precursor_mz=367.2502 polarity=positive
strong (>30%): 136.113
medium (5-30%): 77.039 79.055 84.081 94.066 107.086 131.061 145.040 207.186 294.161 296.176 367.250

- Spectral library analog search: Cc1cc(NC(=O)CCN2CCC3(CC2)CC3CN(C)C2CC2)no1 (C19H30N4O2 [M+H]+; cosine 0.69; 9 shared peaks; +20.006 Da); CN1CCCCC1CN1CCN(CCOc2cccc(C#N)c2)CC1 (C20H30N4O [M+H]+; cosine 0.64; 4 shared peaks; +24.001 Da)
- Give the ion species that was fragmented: [M+H]+
- Possible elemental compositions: C14H32ClFN8 (+1.8 ppm), C22H30N4O (+2.6 ppm), C21H34O5 (+6.3 ppm), C15H27FN10 (+6.8 ppm); 27 CHNOPSFCl formulas within 10 ppm
- Empirical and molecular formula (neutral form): C22H30N4O
- Marker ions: 84.081 = tetrahydropyridinium (piperidine type), 77.039 = phenyl
- Assigned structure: CN(CC1CC12CCN(CCc1nc(-c3ccccc3)no1)CC2)C1CC1
- Instrument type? Bruker timsTOF Pro 2
- Collision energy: stepped 20/40/60 eV
- CCS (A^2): 186.3
